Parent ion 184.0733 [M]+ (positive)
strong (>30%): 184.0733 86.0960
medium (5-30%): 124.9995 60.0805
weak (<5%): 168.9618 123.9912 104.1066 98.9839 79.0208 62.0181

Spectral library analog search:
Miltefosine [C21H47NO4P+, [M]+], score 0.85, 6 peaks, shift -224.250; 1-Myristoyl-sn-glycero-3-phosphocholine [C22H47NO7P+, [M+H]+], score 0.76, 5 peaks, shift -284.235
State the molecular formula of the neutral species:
C5H15NO4P+
Neutral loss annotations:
C3H9N (trimethylamine) to 124.9995; H3O4P (phosphoric acid) to 86.0960
Which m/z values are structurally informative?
60.0805 = protonated trimethylamine
Chemical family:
Organic nitrogen compounds > Organonitrogen compounds
What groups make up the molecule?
quaternary ammonium, phosphate
Putative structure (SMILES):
C[N+](C)(C)CCOP(=O)(O)O
Structure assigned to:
phosphocholine
Instrument:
Orbitrap ID-X
CE:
NCE 20%
